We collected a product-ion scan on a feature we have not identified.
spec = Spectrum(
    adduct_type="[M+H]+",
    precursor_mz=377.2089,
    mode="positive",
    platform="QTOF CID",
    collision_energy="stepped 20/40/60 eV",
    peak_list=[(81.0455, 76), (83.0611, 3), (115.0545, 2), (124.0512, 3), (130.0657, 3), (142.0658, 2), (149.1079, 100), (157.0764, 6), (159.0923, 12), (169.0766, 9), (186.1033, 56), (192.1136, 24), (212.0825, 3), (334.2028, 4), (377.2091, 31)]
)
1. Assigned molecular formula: C21H24N6O
2. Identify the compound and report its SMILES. O=C(NCc1ccn(C2CCCC2)n1)N1Cc2cnn(-c3ccccc3)c2C1
